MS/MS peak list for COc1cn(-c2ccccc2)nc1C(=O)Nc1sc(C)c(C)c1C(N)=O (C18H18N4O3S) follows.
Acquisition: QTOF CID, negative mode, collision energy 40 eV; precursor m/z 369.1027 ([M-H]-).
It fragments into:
118.0291 (32)
124.0219 (42)
131.0380 (452)
152.0183 (686)
158.0492 (999)
195.0238 (265)
204.0238 (172)
CCS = 193.8
